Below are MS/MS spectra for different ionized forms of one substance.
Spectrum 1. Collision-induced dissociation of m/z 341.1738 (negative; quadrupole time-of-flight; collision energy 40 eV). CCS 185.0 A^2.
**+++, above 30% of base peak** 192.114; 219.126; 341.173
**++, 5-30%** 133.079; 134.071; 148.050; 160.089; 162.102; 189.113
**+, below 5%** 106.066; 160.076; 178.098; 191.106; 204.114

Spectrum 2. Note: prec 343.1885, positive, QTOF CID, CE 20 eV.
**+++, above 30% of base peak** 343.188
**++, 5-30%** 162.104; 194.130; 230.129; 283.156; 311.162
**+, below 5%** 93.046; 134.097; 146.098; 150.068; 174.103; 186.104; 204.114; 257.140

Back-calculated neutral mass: 342.1811 from 341.1738 as [M-H]-, 342.1812 from 343.1885 as [M+H]+.
- Which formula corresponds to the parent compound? C17H22N6O2
- Key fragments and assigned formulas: from the [M-H]- precursor, 219.126 C11H15N4O-; 192.114 C10H14N3O-; 189.113 C10H13N4-; 162.102 C9H12N3-; 148.050 C7H6N3O-
- Elucidated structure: COCc1n[nH]c(C2CN(C(=O)c3cc(C)ncn3)CC2C2CC2)n1
